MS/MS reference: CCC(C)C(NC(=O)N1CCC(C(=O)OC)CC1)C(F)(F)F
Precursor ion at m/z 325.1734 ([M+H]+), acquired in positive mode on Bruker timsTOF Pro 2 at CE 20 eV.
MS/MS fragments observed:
170.082 100 C8H12NO3+
142.087 63 C7H12NO2+
144.103 40 C7H14NO2+
325.174 13 C14H24F3N2O3+
112.077 12 C6H10NO+
